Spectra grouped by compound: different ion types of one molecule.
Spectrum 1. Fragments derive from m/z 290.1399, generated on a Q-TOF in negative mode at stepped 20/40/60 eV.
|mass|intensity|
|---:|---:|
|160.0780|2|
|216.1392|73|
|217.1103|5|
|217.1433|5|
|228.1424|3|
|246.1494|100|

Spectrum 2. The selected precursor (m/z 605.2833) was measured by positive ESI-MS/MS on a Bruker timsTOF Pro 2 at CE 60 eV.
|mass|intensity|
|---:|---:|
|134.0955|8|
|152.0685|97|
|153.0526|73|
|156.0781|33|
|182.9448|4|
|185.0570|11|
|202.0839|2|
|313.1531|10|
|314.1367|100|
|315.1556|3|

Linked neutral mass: 291.1472 from 290.1399 as [M-H]-, 291.1470 from 605.2833 as [2M+Na]+
State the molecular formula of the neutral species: C16H21NO4. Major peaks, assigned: from the [M-H]- precursor, 246.1494 C15H20NO2-; 217.1103 C13H15NO2-; 216.1392 C14H18NO-. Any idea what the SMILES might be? CCC(NC(=O)C1CCCOC1)(C(=O)O)c1ccccc1.
